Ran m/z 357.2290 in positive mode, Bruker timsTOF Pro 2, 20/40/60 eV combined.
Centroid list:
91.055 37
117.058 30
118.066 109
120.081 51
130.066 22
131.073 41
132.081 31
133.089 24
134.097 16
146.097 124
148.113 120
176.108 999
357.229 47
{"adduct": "[M+H]+", "formula": "C20H28N4O2", "smiles": "OC1CC(Cn2cccn2)CC1NCc1ccccc1N1CCOCC1"}
